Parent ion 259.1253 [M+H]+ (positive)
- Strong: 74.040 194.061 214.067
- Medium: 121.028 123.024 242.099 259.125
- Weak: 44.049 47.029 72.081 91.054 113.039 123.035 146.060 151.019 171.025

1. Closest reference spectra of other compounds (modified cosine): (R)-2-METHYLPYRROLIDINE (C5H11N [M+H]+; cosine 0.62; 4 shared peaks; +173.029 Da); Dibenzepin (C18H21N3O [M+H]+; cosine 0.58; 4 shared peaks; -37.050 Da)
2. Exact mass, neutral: 258.1180
3. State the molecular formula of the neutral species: C12H16F2N2O2
4. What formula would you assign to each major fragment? 242.099 C12H14F2NO2+, 214.067 C10H10F2NO2+, 194.061 C10H9FNO2+, 146.060 C9H8NO+, 123.024 C7H4FO+, 121.028 C7H5O2+, 72.081 C4H10N+
5. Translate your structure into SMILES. CCNCCNC(=O)c1ccccc1OC(F)F
6. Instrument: Orbitrap ID-X
7. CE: NCE 20/30/60 merged
